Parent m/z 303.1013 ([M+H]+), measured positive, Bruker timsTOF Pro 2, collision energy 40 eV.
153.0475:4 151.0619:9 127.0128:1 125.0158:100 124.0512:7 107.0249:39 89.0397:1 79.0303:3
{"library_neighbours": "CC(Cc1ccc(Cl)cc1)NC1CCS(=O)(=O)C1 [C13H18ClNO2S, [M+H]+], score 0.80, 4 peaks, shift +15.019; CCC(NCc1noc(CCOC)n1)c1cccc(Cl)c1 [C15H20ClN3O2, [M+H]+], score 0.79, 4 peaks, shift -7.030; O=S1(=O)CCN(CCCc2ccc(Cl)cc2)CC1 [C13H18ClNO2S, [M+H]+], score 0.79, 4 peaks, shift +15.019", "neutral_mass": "302.0934", "formula": "C15H15ClN4O", "fragments": "153.0475 C9H10Cl+, 151.0619 C6H7N4O+, 125.0158 C7H6Cl+", "smiles": "CCC(Nc1ncnc2onc(C)c12)c1ccc(Cl)cc1"}
